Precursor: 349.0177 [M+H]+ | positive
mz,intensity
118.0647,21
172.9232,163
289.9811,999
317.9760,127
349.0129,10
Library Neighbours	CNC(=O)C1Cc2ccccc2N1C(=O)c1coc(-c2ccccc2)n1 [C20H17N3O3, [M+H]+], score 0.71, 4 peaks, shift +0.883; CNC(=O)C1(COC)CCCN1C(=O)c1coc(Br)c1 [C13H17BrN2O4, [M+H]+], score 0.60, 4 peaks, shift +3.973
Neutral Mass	348.0110
Formula	C15H13BrN2O3
Precursor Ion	C15H14BrN2O3+
Smiles	CNC(=O)C1Cc2ccccc2N1C(=O)c1ccc(Br)o1
Instrument	Orbitrap ID-X
Collision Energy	20% (normalized)
